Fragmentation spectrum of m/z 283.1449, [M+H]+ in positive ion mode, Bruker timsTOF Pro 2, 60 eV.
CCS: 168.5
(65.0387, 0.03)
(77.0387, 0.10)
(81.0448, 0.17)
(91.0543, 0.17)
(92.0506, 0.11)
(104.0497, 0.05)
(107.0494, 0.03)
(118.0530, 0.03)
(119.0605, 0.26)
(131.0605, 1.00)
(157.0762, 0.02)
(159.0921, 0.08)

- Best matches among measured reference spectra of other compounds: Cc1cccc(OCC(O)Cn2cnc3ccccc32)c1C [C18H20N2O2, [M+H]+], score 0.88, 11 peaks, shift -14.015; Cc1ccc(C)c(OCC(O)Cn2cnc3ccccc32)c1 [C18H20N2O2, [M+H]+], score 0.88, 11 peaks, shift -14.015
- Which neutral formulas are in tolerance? C9H20ClFN6O (+1.8 ppm), C8H20FN6O2P (+2.4 ppm), C17H18N2O2 (+2.8 ppm), C10H23FN4S2 (+9.9 ppm); 22 CHNOPSFCl formulas within 10 ppm
- what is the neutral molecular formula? C17H18N2O2
- Give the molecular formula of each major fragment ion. 131.0605 C8H7N2+, 119.0605 C7H7N2+, 91.0543 C7H7+
- Motif-indicating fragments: 77.0387 = phenyl
- Identify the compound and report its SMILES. C(O)(COc1ccc(C)cc1)Cn1cnc2ccccc21
